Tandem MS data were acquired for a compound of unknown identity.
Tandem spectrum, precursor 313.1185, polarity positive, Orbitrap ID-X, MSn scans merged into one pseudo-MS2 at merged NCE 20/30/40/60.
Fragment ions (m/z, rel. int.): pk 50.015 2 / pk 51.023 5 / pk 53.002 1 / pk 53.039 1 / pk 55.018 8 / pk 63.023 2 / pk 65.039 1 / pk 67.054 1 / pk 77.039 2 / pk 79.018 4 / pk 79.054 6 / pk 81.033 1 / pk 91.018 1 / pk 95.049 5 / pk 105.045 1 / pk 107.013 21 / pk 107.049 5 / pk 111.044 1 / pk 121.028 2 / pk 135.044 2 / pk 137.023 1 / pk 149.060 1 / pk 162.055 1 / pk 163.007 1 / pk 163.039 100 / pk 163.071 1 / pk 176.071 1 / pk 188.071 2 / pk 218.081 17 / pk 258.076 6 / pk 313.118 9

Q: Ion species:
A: [M+H]+
Q: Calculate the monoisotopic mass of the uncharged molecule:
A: 312.1110
Q: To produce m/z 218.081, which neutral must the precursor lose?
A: C5H5NO
Q: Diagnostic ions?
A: 77.039 = phenyl
Q: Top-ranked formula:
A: C17H16N2O4
Q: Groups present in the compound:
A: amide; benzene ring; pyridine
Q: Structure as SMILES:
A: O=C(c1cccc2c1OCCO2)N1CC(Oc2ccncc2)C1
